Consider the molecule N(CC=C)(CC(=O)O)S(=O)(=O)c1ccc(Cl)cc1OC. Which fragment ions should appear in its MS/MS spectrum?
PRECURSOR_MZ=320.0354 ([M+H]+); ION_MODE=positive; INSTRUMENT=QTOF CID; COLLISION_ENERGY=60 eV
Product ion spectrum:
74.0151  7
75.0243  19
77.0402  8
93.0343  5
94.0417  7
97.9921  10
98.0077  4
103.0550  4
110.9997  100
113.0145  5
119.0526  3
125.0189  3
125.9871  40
129.0095  12
139.0064  4
146.0714  3
Ion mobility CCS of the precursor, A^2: 185.9
